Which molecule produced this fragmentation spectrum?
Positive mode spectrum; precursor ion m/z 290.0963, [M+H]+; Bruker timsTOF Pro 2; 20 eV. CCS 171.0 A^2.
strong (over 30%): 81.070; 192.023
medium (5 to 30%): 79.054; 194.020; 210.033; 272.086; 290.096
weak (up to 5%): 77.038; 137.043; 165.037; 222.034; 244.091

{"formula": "C14H15N3O2S", "smiles": "C1CC1(OC(=O)c1csc(-c2cnn(C)c2)n1)C1CC1"}
